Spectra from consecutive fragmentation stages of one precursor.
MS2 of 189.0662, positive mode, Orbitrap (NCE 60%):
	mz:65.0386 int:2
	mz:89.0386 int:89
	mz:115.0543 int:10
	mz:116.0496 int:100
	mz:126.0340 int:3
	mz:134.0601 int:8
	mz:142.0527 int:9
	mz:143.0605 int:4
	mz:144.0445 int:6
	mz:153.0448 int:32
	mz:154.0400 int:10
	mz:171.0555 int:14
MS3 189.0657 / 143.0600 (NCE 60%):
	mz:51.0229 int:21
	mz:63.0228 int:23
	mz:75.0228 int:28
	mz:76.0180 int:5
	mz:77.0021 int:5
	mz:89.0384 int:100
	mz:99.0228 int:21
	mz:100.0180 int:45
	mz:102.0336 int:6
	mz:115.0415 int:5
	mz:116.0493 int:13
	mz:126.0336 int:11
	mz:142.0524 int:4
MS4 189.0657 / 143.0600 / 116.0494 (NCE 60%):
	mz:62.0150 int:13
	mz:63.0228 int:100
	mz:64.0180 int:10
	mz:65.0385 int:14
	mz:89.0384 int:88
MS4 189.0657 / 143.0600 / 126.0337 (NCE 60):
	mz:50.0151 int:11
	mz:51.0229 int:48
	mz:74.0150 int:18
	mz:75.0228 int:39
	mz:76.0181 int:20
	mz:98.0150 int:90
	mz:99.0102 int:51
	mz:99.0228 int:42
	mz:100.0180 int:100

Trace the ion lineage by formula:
C10H9N2O2+, minus CH2O2 gives C9H7N2+, minus CHN gives C8H6N+
C10H9N2O2+, minus CH2O2 gives C9H7N2+, minus H3N gives C9H4N+
Determine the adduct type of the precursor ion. [M+H]+. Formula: C10H8N2O2. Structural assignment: O=C(O)c1ccccc1-c1cn[nH]c1. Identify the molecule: 2-(1H-pyrazol-4-yl)benzoic acid.
